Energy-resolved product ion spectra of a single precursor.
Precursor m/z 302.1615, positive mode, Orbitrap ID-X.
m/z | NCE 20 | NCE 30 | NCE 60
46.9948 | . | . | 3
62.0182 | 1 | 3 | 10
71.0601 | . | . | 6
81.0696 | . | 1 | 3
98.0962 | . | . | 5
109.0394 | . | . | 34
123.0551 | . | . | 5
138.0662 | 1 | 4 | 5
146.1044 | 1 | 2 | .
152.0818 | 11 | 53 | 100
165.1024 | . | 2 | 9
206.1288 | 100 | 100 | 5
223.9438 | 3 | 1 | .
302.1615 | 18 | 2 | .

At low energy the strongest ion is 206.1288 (C11H16N3O+), but at high energy 152.0818 (C7H10N3O+) outgrows it.
Question: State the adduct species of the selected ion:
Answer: [M+H]+
Question: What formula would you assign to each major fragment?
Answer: 206.1288 C11H16N3O+; 152.0818 C7H10N3O+; 109.0394 C5H5N2O+
Question: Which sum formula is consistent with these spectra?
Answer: C15H19N5O2
Question: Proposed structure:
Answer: Cn1cnc(N2CCCC(COc3ncccn3)C2)cc1=O
